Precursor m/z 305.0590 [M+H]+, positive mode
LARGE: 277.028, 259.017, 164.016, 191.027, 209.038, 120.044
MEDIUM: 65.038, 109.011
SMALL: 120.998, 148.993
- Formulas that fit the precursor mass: C14H12N2O4S (-0.2 ppm), C17H9ClN4 (+0.5 ppm), C17H8F4O (+2.0 ppm), C8H13N6O3PS (+3.2 ppm); 38 CHNOPSFCl formulas within 5 ppm
- State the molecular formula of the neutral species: C14H12N2O4S
- Name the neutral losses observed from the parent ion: C2H4 (ethylene) to 277.028, C2H6O (ethanol) to 259.017
- Candidate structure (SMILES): CCOC(=O)c1cnc2sc3cc(OC)ccc3n2c1=O
- Instrument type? Orbitrap ID-X, MSn scans merged into one pseudo-MS2
- CE: NCE 20/30/40/60 merged
